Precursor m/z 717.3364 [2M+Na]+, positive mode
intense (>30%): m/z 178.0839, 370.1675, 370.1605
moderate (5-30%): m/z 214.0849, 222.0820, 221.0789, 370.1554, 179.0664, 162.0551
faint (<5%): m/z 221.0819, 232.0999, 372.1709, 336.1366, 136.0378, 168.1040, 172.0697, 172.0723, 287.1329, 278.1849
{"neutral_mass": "347.1733", "formula": "C19H25NO5", "fragments": "221.0819 C12H13O4+; 221.0789 C10H14NaO4+; 214.0849 C11H13NNaO2+; 178.0839 C8H13NNaO2+; 162.0551 C9H8NO2+", "rdbe": "8", "smiles": "COc1cccc(C(C)(CC(=O)O)NC(=O)C2CC23CCOCC3)c1", "instrument": "Bruker timsTOF Pro 2", "collision_energy": "60 eV", "ccs": "253.8"}
